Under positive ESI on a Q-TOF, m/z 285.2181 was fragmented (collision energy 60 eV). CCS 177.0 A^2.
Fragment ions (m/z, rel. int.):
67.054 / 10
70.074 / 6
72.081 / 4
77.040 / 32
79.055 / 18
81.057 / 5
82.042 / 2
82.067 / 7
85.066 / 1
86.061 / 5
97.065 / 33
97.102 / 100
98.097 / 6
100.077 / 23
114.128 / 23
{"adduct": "[M+H]+", "formula": "C15H28N2O3", "smiles": "CC1CCC(NC(=O)CNC2(CO)CCOCC2)CC1"}
